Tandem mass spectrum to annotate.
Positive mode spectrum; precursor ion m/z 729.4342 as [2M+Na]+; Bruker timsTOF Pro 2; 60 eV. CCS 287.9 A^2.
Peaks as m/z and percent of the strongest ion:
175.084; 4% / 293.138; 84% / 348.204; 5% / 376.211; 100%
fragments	376.211 C20H27N5NaO+; 293.138 C15H18N4NaO+
formula	C20H27N5O
rdbe	10
smiles	CC(C)(C)C1CN(C(=O)c2cn(C3CCCNC3)nn2)c2ccccc21
